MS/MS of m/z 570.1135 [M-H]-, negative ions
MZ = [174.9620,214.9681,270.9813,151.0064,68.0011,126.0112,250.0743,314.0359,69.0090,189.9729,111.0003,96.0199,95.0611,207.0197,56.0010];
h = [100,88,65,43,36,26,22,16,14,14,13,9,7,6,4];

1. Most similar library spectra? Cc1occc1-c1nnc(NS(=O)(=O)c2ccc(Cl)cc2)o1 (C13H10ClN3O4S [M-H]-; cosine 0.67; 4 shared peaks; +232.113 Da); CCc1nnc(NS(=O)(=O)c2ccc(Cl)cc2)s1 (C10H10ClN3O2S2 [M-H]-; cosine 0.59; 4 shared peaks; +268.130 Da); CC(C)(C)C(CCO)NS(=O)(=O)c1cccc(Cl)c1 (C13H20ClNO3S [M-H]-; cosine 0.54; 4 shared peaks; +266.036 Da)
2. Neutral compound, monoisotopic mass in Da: 571.1212
3. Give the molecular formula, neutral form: C27H27Cl2N5O3S
4. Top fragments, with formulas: 214.9681 C7H4ClN2O2S-, 151.0064 C7H4ClN2-, 111.0003 C6H4Cl-, 95.0611 C5H7N2-
5. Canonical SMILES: c1cc(Cl)ccc1C1=NN(C(=NC(C(N)=O)C(C)C)NS(=O)(=O)c2ccc(Cl)cc2)CC1c1ccccc1
6. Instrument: Orbitrap ID-X
7. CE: NCE 60
